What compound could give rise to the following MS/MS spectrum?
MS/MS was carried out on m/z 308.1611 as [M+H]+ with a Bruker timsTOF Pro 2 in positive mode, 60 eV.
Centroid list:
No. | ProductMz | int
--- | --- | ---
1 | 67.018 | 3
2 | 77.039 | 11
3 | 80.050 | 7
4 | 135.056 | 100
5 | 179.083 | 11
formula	C15H21N3O4
smiles	CC1Cc2c(C(=O)N3CC4(COCCO4)C3)n[nH]c2C(C)O1
